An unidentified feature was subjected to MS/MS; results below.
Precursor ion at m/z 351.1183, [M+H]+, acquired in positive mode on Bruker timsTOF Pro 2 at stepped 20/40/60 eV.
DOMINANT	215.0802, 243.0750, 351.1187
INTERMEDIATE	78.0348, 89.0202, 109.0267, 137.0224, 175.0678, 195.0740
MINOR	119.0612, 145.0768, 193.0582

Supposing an [M+H]+ ion, M works out to 351.1183 - 1.0073 = 350.1110 Da.
Taking C15H13F3N6O from the 103 candidates at 10 ppm (+2.1 ppm error, RDBE 11).
Product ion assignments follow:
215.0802 C10H10F3N2+, loss of C5H4N4O
109.0267 C4H4F3+, loss of C11H10N6O
89.0202 C4H3F2+, loss of C11H11FN6O
Parts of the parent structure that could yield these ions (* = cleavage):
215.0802 *C1(C(F)(F)F)CCN(c2ccccn2)C1
Thus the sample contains 2-{3-[3-(1H-imidazol-2-yl)-1,2,4-oxadiazol-5-yl]-3-(trifluoromethyl)pyrrolidin-1-yl}pyridine (C15H13F3N6O), drawn as FC(F)(F)C1(c2nc(-c3ncc[nH]3)no2)CCN(c2ccccn2)C1.
